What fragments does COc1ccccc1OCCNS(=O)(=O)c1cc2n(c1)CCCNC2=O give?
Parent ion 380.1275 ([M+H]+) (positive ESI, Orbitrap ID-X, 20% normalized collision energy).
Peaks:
30-100%: [151.086,213.033,256.075]
5-30%: [44.049,168.102,337.085,380.127]
